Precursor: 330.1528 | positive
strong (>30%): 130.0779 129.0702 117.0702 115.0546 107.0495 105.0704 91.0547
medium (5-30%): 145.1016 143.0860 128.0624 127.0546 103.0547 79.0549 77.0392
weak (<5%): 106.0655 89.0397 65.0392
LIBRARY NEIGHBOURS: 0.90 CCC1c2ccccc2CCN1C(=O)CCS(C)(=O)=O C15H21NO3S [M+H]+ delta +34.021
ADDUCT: [M+H]+
FORMULA: C19H23NO2S
DIAGNOSTIC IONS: 91.0547 = benzyl/tropylium; 77.0392 = phenyl
GROUPS: sulfone, secondary amine, benzene ring
SMILES: CS(=O)(=O)c1ccc(CNC2CCc3ccccc3CC2)cc1
INSTRUMENT: Bruker timsTOF Pro 2
COLLISION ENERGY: 60 eV
CCS: 182.0
